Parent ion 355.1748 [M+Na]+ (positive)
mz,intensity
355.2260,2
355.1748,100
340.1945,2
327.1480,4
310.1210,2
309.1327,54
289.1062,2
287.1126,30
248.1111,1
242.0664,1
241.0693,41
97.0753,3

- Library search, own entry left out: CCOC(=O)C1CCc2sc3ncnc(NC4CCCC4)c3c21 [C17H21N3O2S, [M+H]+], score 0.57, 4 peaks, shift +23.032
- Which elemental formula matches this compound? C17H24N4O3
- Precursor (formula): C17H24N4NaO3+
- Which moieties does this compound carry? ester; tertiary amine; pyrazole; pyrimidine
- Compound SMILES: CCOC(=O)c1c(C)nn2c(=O)cc(CN(C)C(C)C3CC3)[nH]c12
- Which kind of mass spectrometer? Bruker timsTOF Pro 2
- Which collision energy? 20 eV
- CCS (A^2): 195.3
